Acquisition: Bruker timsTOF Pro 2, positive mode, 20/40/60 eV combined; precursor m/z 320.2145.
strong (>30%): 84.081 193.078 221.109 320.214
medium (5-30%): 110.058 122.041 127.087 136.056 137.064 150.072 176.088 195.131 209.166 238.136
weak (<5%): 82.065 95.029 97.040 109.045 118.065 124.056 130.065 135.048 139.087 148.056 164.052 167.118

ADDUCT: [M+H]+
CANDIDATE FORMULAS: C20H30ClN (+1.7 ppm), C18H26FN3O (+3.9 ppm), C11H23F2N9 (+8.7 ppm); 14 CHNOPSFCl formulas within 10 ppm
FORMULA: C18H26FN3O
FRAGMENTS: 238.136 C12H17FN3O+, 221.109 C12H14FN2O+, 209.166 C12H21N2O+, 193.078 C10H10FN2O+, 176.088 C11H11FN+, 150.072 C9H9FN+, 122.041 C7H5FN+, 84.081 C5H10N+
DIAGNOSTIC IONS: 84.081 = tetrahydropyridinium (piperidine type)
SMILES: CCC1(CNC(=O)N2CCC(Nc3ccccc3F)CC2)CC1
